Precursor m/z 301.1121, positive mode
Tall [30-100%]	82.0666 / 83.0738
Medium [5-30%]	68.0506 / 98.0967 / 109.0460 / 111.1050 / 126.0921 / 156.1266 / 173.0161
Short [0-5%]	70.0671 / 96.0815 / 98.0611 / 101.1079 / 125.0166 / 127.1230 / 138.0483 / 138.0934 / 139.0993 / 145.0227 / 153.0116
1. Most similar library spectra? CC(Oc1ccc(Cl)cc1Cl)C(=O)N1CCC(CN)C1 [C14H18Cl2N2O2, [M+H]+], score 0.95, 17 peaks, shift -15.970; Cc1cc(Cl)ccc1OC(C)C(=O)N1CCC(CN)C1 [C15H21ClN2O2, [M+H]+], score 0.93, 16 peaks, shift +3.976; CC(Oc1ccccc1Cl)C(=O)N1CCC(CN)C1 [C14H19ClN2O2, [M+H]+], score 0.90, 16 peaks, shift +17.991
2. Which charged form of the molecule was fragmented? [M+H]+
3. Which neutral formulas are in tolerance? C11H21FO6S (+1.8 ppm), C14H18ClFN2O2 (+2.5 ppm), C9H21ClN4O3S (+8.4 ppm), C8H21N4O4PS (+9.0 ppm); 40 CHNOPSFCl formulas within 10 ppm
4. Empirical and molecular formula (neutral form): C14H18ClFN2O2
5. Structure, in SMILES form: CC(Oc1ccc(F)cc1Cl)C(=O)N1CCC(CN)C1
6. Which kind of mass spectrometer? Bruker timsTOF Pro 2
7. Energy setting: 40 eV
8. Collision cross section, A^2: 165.4
